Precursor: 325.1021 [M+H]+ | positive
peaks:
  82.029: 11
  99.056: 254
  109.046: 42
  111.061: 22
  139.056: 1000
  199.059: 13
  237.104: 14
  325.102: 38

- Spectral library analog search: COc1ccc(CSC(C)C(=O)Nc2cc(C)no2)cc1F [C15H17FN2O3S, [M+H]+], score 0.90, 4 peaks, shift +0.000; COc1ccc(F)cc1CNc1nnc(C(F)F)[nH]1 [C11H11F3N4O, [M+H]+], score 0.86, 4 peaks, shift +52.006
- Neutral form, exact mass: 324.0944
- Which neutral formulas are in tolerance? C9H17ClN6O5 (-0.2 ppm), C15H17FN2O3S (+1.3 ppm), C11H21F4O2PS (+3.8 ppm), C15H20ClF3S (+6.8 ppm); 74 CHNOPSFCl formulas within 10 ppm
- What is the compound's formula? C15H17FN2O3S
- Exercise: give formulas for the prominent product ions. 139.056 C8H8FO+; 109.046 C7H6F+; 99.056 C4H7N2O+
- Any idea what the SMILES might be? C(C)(SCc1cc(F)ccc1OC)C(=O)Nc1cc(C)no1
- Instrument: Bruker timsTOF Pro 2
- Energy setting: 20 eV
- Collision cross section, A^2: 166.2
